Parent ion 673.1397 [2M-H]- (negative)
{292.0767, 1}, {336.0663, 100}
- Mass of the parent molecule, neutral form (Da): 337.0732
- Determine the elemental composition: C14H15N3O5S
- Looking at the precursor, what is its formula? C28H29N6O10S2-
- Instrument: Bruker timsTOF Pro 2
- Energy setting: 20 eV
- CCS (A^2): 228.9
